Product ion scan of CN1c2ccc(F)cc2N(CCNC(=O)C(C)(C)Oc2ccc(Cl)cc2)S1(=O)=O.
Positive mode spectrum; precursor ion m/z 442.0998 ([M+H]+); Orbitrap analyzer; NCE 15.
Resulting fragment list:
- Intense (over 30%): 314.0970 [C13H17FN3O3S+] 165.0822 [C9H10FN2+]
- Moderate (5 to 30%): 250.1351 [C13H17FN3O+] 151.0666 [C8H8FN2+] 112.0756 [C6H10NO+]
